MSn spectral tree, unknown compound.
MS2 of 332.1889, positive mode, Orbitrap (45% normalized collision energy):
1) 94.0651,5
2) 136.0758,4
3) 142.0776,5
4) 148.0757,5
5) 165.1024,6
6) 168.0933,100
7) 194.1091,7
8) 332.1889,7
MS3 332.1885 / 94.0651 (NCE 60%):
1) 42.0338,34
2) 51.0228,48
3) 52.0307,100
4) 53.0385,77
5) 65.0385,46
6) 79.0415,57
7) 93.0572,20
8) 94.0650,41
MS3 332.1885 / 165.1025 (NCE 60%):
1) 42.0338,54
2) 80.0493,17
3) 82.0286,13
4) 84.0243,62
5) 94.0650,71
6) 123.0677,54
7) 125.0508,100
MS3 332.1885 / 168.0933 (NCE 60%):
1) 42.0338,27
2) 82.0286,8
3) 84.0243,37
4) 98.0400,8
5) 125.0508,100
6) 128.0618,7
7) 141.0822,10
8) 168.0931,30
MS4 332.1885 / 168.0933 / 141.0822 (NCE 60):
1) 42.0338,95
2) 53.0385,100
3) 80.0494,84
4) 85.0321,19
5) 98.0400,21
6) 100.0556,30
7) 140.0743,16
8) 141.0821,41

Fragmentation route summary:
C17H23FN5O+, minus C11H15FN4O gives C6H8N+
C17H23FN5O+, minus C8H10FN3 gives C9H13N2O+
C17H23FN5O+, minus C9H12N2O gives C8H11FN3+, minus CHN gives C7H10FN2+
Adduct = [M+H]+
Formula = C17H22FN5O
Smiles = c1c(CN2CCN(c3nc(C)nc(C)c3F)CC2)ccn(C)c1=O
